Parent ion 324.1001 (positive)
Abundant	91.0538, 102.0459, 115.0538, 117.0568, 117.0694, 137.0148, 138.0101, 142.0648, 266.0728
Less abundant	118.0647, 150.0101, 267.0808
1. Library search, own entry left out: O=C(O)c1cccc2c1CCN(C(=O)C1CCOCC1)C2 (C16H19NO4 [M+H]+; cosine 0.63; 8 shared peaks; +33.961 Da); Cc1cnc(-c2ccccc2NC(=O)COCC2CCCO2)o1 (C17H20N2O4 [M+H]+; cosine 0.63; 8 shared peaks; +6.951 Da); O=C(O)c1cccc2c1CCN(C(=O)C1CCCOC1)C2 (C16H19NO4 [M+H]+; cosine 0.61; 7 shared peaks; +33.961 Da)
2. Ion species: [M+H]+
3. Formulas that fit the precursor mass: C11H21ClF3NO2S (-1.7 ppm), C17H14ClN5 (-2.9 ppm), C10H10F5N7 (+3.2 ppm), C14H17N3O4S (-3.6 ppm), C12H11F2N7O2 (-4.4 ppm); 30 CHNOPSFCl formulas within 5 ppm
4. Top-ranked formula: C17H14ClN5
5. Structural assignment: Cc1ccc(C2C=C(c3ccc(Cl)cc3)Nc3nnnn32)cc1
6. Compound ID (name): 5-(4-chlorophenyl)-7-(4-methylphenyl)-4,7-dihydrotetraazolo[1,5-a]pyrimidine
7. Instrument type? Orbitrap ID-X
8. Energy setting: NCE 60%
